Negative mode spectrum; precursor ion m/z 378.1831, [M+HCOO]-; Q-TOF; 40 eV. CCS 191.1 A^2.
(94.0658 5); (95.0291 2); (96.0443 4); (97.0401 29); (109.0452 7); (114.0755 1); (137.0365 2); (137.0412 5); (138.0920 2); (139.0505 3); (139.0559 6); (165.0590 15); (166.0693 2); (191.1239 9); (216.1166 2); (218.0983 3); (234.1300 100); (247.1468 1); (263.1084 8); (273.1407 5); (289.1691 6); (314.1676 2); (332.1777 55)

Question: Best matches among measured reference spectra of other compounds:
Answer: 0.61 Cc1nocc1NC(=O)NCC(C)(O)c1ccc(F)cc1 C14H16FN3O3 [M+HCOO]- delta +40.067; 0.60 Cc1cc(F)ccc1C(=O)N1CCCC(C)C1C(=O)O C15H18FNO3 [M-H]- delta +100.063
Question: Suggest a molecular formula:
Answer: C18H24FN3O2
Question: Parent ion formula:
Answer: C19H25FN3O4-
Question: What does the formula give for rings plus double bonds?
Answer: 8
Question: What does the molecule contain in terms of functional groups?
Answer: amide; lactam; tertiary amine; benzene ring; piperazine; aryl fluoride
Question: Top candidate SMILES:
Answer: O=C1CN(CC(=O)NC(c2ccc(F)cc2)C2CCCC2)CCN1
